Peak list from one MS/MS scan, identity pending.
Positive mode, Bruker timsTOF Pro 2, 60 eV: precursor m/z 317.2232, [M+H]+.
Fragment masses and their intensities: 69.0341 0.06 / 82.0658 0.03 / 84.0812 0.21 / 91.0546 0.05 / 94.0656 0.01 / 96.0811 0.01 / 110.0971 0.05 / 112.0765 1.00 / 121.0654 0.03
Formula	C19H28N2O2
Smiles	COc1ccccc1CC1CCN(CCN2CCCC2=O)CC1
Name	1-(2-{4-[(2-methoxyphenyl)methyl]piperidin-1-yl}ethyl)pyrrolidin-2-one
